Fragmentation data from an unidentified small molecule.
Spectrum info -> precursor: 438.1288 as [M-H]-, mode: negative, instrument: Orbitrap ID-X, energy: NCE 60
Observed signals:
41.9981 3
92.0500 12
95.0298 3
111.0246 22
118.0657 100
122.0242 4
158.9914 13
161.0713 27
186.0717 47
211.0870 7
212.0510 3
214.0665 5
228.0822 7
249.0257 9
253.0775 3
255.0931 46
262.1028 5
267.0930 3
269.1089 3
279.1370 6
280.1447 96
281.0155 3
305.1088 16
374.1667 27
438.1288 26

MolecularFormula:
C23H22FN3O3S
Functional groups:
amide; aniline nitrogen; sulfonamide; benzene ring; piperazine; aryl fluoride
Which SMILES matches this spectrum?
O=C(c1cccc(NS(=O)(=O)c2cccc(F)c2)c1)N1CCN(c2ccccc2)CC1
